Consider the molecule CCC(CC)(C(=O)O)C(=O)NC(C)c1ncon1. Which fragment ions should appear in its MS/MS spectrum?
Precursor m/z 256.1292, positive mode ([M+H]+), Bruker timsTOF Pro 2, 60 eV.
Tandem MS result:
65.0398;0.22, 69.0463;0.20 "C3H5N2+", 70.0293;0.27 "C3H4NO+", 70.0641;0.15, 73.0629;0.23 "C4H9O+", 97.0297;0.24 "C5H5O2+", 97.0397;1.00 "C4H5N2O+", 98.0232;0.04 "C4H4NO2+", 108.0212;0.06 "C4H2N3O+"
Collision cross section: 152.8
